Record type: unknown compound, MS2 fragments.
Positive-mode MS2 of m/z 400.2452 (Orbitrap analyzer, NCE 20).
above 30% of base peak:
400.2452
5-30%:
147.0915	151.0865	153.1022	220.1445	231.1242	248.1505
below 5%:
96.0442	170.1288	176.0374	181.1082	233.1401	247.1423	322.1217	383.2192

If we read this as [M+H]+, the neutral should be 400.2452 - 1.0073 = 399.2379 Da.
Filtering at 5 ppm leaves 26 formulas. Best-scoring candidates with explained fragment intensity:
C20H37N3OS2 +0.3 ppm, 92%
C17H33ClF3N5 +0.7 ppm, 52%
C20H29N7O2 -0.9 ppm, 92%
C19H33N3O6 +2.5 ppm, 83%
C17H30FN7O3 -3.7 ppm, 84%
Tied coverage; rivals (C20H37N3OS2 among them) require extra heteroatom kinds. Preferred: C20H29N7O2, -0.9 ppm, RDBE 10.
Identify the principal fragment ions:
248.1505 C12H18N5O+, loss of C8H12N2O
233.1401 C12H17N4O+, loss of C8H13N3O
231.1242 C12H15N4O+, loss of C8H15N3O
220.1445 C12H18N3O+, loss of C8H12N4O
153.1022 C8H13N2O+, loss of C12H17N5O
151.0865 C8H11N2O+, loss of C12H19N5O
147.0915 C9H11N2+, loss of C11H19N5O2
Substructure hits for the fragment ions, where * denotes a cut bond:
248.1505 *NC1CCN(c2nc(C(=O)NC)nc(C)c2C)C1
233.1401 *C1CCN(c2nc(C(=O)NC)nc(C)c2C)C1
231.1242 *C1CCN(c2nc(C(=O)NC)nc(C)c2C)C1
220.1445 *CCC(C*)NCc1nn(C)c2c1COCC2
The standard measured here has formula C20H29N7O2 and structure c12c(c(CNC3CCN(c4nc(C(=O)NC)nc(C)c4C)C3)nn1C)COCC2.
Stereochemical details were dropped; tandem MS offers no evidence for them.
